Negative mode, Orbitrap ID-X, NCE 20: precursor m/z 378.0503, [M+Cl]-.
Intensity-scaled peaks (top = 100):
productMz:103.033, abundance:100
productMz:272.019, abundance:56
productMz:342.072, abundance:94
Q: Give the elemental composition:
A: C14H15F2N3O3S
Q: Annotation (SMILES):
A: CN=C1SC(CC(=O)Nc2ccc(OC(F)F)cc2)C(=O)N1C
